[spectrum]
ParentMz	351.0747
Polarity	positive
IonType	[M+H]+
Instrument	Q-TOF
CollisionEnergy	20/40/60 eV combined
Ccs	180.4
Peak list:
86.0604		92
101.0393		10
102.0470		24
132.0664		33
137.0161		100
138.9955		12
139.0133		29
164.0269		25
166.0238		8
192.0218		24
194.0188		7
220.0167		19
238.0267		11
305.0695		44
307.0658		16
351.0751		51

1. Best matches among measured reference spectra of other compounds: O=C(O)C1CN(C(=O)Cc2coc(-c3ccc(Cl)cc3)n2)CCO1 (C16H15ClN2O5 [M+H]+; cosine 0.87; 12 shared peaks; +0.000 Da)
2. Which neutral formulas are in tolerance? C16H15ClN2O5 (+1.4 ppm), C22H10N2O3 (-4.9 ppm), C12H21Cl2FO6 (-7.1 ppm); 126 CHNOPSFCl formulas within 10 ppm
3. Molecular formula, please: C16H15ClN2O5
4. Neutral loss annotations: CH2O2 (formic acid (or H2O + CO)) to 305.0695
5. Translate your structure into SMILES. O=C(O)C1COCCN1C(=O)Cc1coc(-c2ccc(Cl)cc2)n1
